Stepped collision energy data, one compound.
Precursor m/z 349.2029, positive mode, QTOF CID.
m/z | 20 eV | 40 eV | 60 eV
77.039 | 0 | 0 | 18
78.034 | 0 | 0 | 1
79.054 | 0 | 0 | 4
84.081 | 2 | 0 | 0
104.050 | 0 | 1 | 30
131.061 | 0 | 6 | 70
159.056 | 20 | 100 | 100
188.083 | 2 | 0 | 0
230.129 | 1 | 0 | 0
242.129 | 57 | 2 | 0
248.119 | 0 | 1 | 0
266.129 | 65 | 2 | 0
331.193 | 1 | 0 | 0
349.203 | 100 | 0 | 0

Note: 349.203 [C21H25N4O+] is the top peak at low CE, replaced by 159.056 [C9H7N2O+] once the energy is high.
Question: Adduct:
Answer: [M+H]+
Question: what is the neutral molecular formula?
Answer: C21H24N4O
Question: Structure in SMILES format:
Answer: Cc1ccc(NC2CCN(C(=O)c3cn4ccc(C)cc4n3)CC2)cc1
